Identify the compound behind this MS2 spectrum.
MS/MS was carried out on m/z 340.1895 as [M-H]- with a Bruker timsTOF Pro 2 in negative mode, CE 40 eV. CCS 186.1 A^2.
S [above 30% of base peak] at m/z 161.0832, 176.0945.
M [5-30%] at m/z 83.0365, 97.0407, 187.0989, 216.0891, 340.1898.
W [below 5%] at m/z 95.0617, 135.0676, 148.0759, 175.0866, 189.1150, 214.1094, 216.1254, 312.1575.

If [M-H]- is correct, the neutral compound is 340.1895 + 1.0073 = 341.1968 Da.
Accurate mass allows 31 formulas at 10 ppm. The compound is C17H23N7O (+1.1 ppm, 10 rings plus double bonds).
Proposed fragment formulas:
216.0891 C10H10N5O-, loss of C7H12N2
187.0989 C10H11N4-, loss of C7H11N3O
176.0945 C8H10N5-, loss of C9H12N2O
161.0832 C8H9N4-, loss of C9H13N3O
97.0407 C4H5N2O-, loss of C13H17N5
Here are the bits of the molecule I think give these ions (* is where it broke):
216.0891 *Cc1cc(NC2CCOC2*)n2ncnc2n1
176.0945 *Nc1cc(CCC)nc2ncnn12
161.0832 *c1cc(CCC)nc2ncnn12
Candidate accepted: CCCc1cc(NC2CCOC2c2nccn2CC)n2ncnc2n1, C17H23N7O.
